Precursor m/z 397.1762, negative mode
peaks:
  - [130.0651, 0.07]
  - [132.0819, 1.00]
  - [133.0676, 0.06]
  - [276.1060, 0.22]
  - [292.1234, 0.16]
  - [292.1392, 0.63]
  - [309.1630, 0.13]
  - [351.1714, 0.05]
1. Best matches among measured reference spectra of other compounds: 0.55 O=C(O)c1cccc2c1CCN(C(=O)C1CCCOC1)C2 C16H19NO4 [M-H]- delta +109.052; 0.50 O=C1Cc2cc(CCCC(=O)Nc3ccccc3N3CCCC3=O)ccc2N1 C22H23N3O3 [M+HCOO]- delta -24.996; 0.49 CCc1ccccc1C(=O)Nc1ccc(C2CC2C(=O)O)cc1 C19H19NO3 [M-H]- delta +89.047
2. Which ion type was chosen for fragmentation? [M+HCOO]-
3. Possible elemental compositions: C15H25N6O2P (+1.0 ppm), C21H24N2O3 (-2.0 ppm), C11H25ClF4N6 (+4.2 ppm), C18H31ClF2S (-6.6 ppm); 47 CHNOPSFCl formulas within 10 ppm
4. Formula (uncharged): C21H24N2O3
5. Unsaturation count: 11
6. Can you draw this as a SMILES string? COc1ccc(C(CC(=O)Nc2ccc3c(c2)CCC3)NC(C)=O)cc1
7. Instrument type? Bruker timsTOF Pro 2
8. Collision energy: 40 eV
9. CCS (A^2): 205.5
